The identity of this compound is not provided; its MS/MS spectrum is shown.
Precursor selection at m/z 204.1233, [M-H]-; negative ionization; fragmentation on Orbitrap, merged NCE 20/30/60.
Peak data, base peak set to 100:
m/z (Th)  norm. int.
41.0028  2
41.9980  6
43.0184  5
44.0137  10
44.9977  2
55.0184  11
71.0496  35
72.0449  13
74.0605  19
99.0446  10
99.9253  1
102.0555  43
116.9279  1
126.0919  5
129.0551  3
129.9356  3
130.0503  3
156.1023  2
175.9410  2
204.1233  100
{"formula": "C9H19NO4", "groups": "amide, alcohol", "smiles": "CC(C)(CO)C(O)C(=O)NCCCO"}
